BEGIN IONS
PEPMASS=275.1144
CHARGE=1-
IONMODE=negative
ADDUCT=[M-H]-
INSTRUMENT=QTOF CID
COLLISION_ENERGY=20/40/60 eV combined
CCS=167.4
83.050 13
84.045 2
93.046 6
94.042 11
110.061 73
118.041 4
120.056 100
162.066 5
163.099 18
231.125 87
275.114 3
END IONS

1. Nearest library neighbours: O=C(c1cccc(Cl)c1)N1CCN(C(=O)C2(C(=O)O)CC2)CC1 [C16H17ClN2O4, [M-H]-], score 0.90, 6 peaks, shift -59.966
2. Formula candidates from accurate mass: C13H16N4O3 (-2.0 ppm), C8H19F3N4OS (-5.4 ppm), C12H21ClN2O3 (-8.7 ppm); 17 CHNOPSFCl formulas within 10 ppm
3. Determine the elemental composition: C13H16N4O3
4. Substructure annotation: carboxylic acid, amide, piperazine
5. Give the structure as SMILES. O=C(O)C1(C(=O)N2CCN(c3cccnn3)CC2)CC1
